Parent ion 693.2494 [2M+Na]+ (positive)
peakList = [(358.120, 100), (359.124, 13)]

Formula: C16H21N3O3S
Instrument: Bruker timsTOF Pro 2
Collision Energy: 20/40/60 eV combined
Ccs: 265.0
